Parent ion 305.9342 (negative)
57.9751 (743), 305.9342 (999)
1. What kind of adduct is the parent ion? [M-H]-
2. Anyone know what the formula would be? C11H6BrN3OS
3. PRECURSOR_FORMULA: C11H5BrN3OS-
4. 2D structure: N#Cc1c(-c2ccc(Br)cc2)[nH]c(=S)[nH]c1=O
5. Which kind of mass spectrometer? Orbitrap ID-X
6. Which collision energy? NCE 20%
